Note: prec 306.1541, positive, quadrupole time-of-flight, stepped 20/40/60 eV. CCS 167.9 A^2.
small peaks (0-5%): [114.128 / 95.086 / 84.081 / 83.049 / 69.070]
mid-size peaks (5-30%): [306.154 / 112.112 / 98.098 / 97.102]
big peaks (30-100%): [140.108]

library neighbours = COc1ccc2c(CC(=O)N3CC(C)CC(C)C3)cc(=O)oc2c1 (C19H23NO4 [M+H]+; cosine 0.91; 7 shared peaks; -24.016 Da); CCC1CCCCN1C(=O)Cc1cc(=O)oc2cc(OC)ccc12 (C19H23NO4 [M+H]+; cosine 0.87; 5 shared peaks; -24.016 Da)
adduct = [M+H]+
candidate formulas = C12H18F3N5O (+1.6 ppm), C10H23N7S2 (+3.9 ppm), C15H17F2N5 (+5.3 ppm), C11H22F3NO5 (+6.0 ppm); 20 CHNOPSFCl formulas within 10 ppm
formula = C12H18F3N5O
fragments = 140.108 C8H14NO+, 114.128 C7H16N+, 112.112 C7H14N+, 98.098 C6H12N+, 97.102 C7H13+
rdbe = 5
name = 3,5-dimethyl-N-{[3-(trifluoromethyl)-1H-1,2,4-triazol-5-yl]methyl}piperidine-1-carboxamide
smiles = c1(C(F)(F)F)n[nH]c(CNC(=O)N2CC(C)CC(C)C2)n1
